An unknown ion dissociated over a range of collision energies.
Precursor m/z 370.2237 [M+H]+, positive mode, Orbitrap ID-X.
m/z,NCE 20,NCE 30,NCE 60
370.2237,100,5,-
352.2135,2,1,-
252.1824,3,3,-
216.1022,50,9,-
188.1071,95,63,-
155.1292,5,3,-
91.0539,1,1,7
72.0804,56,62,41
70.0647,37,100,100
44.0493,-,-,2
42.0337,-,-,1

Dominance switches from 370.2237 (C20H28N5O2+) to 70.0647 (C4H8N+) across the collision energy range.
Question: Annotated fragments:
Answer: 216.1022 C13H14NO2+, 188.1071 C12H14NO+, 72.0804 C4H10N+, 70.0647 C4H8N+
Question: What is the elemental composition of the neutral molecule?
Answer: C20H27N5O2
Question: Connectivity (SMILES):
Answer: c1ccc(CC(=O)N2CCCC2C(=O)Nc2ccn(CCN(C)C)n2)cc1
